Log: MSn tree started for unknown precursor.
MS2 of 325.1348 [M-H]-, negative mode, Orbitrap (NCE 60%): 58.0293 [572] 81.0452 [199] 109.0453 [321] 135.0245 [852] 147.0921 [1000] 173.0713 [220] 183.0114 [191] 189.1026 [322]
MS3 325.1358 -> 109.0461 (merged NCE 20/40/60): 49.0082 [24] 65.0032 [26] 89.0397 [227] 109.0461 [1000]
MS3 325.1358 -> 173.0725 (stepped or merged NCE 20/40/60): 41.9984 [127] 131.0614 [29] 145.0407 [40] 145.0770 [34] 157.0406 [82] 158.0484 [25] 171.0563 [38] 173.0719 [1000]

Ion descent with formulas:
C19H18FN2O2- -(C12H12N2O2)-> C7H6F-
C19H18FN2O2- -(C9H9FO)-> C10H9N2O-
Q: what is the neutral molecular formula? C19H19FN2O2. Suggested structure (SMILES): CC(=O)Nc1cccc2c1CCCN2C(=O)Cc1cccc(F)c1.
